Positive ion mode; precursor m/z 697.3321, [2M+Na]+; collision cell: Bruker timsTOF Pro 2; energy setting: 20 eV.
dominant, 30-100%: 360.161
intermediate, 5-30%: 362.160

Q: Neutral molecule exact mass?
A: 337.1712
Q: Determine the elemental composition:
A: C18H27NO3S
